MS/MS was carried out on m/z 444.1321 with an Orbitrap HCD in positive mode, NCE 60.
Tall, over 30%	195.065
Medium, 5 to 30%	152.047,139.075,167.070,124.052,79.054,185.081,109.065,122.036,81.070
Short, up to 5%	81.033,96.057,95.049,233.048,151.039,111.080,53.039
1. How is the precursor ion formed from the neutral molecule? [M+H]+
2. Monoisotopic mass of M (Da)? 443.1248
3. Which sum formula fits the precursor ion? C22H23ClN3O5+
4. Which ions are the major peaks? 195.065 C10H11O4+, 167.070 C9H11O3+, 139.075 C8H11O2+, 109.065 C7H9O+, 79.054 C6H7+
5. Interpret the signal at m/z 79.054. C6H7+
6. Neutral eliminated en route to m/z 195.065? C12H12ClN3O
7. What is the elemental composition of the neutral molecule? C22H22ClN3O5
8. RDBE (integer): 13
9. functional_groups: amide; methoxy; benzene ring; aryl chloride
10. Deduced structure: COc1cc(C(=O)NCCn2nc(-c3ccc(Cl)cc3)ccc2=O)cc(OC)c1OC
